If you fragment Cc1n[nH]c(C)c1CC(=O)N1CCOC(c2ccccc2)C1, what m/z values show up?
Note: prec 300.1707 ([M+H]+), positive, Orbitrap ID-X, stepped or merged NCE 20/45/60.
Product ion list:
# m/e  relative abundance
42.0337  0.02
68.0492  0.11
69.0570  0.03
105.0696  0.03
109.0758  1.00
137.0709  0.04
164.1072  0.19
300.1712  0.61
